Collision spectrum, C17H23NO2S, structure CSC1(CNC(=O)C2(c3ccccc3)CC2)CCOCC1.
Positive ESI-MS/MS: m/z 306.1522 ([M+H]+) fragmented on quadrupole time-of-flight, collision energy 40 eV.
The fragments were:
Big peaks	117.071
Mid-size peaks	115.055 97.065 91.055
Small peaks	145.066
